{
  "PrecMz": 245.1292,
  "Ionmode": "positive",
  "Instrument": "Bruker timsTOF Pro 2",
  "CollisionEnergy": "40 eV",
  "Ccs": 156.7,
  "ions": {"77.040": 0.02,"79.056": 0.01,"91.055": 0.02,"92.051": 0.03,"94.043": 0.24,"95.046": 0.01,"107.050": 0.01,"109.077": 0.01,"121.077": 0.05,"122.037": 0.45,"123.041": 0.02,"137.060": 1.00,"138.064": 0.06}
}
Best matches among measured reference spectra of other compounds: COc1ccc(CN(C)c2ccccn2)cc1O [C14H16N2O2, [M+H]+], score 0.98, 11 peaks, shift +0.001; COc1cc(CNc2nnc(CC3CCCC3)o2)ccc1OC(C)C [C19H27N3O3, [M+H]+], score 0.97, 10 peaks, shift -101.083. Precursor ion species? [M+H]+. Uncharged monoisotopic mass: 244.1212. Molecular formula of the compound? C14H16N2O2. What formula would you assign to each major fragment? 137.060 C8H9O2+, 122.037 C7H6O2+, 94.043 C6H6O+. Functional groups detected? phenol; methoxy; benzene ring; pyridine. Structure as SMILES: COc1ccc(CNc2ccc(C)cn2)cc1O.
